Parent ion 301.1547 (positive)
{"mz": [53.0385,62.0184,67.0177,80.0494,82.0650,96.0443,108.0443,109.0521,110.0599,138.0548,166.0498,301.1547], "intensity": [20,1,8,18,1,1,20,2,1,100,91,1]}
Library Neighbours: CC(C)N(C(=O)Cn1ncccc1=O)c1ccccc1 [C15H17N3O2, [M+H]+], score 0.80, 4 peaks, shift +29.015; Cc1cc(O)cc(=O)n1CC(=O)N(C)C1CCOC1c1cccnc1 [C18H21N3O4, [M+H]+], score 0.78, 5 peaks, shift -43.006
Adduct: [M+H]+
Formula: C17H20N2O3
Fragments: 166.0498 C8H8NO3+, 138.0548 C7H8NO2+, 108.0443 C6H6NO+, 80.0494 C5H6N+
Instrument: Orbitrap ID-X, MSn scans merged into one pseudo-MS2
Collision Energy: NCE 15/20/40/60 merged
